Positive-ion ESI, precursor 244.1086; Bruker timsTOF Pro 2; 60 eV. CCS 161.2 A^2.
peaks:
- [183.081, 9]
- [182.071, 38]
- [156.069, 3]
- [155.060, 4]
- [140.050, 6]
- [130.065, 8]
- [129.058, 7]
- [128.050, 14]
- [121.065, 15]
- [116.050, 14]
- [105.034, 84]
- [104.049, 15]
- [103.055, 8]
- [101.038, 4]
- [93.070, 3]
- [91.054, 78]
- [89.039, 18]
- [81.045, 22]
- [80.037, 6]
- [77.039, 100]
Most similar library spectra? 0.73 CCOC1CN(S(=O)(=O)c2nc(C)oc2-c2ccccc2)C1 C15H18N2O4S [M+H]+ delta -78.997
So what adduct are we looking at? [M+H]+
Which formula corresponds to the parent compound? C13H13N3O2
Major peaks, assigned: 182.071 C11H8N3+, 121.065 C8H9O+, 105.034 C7H5O+, 104.049 C7H6N+, 91.054 C7H7+, 89.039 C7H5+, 81.045 C4H5N2+, 77.039 C6H5+
Lost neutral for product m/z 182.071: C2H6O2
Tentative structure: O=C(Nc1cnccn1)C(OC)c1ccccc1
